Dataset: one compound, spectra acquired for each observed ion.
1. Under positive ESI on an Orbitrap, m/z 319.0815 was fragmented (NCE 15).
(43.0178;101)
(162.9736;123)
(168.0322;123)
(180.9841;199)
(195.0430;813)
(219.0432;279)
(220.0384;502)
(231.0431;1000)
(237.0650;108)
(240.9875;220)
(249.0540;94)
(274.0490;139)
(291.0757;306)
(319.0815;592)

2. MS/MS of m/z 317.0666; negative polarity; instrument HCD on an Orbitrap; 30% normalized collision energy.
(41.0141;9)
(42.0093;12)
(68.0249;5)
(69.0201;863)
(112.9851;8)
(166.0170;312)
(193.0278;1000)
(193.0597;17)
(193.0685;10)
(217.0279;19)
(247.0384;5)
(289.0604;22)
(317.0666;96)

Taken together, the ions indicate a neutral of 318.0742 from 319.0815 as [M+H]+; 318.0739 from 317.0666 as [M-H]-.
- So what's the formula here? C12H11ClN8O
- Annotate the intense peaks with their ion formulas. from the [M-H]- precursor, 193.0278 C8H6ClN4-; 69.0201 CHN4-
- Any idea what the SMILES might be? O=C(CCn1cnnn1)Nc1cc(Cl)ccc1-n1cncn1
